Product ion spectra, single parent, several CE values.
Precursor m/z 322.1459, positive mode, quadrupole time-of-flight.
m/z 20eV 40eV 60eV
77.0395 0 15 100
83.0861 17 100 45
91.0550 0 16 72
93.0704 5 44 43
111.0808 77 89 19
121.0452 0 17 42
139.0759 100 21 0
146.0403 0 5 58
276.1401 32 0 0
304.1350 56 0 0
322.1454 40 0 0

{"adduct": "[M+H]+", "fragments": "304.1350 C17H19FNO3+; 276.1401 C16H19FNO2+; 146.0403 C9H5FN+; 139.0759 C8H11O2+; 121.0452 C8H6F+; 111.0808 C7H11O+; 93.0704 C7H9+; 83.0861 C6H11+", "formula": "C17H20FNO4", "smiles": "O=C(O)C(CNC(=O)C12CCCC1OCC2)c1ccc(F)cc1"}
